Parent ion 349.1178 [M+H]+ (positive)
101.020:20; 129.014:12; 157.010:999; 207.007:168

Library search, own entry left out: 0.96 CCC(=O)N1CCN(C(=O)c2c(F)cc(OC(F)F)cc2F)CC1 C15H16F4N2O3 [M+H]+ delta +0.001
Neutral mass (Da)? 348.1097
Formulas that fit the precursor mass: C15H16F4N2O3 (+2.4 ppm), C14H21ClN2O6 (+4.9 ppm), C17H26Cl2OS (+6.8 ppm), C10H15ClF2N10 (-9.3 ppm); 98 CHNOPSFCl formulas within 10 ppm
Provide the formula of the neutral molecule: C15H16F4N2O3
Structural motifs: amide, benzene ring, piperidine, aryl fluoride
Structure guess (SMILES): NC(=O)CC1CCCCN1C(=O)c1c(F)cc(OC(F)F)cc1F
Which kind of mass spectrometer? Bruker timsTOF Pro 2
Which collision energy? 60 eV
CCS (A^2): 172.4
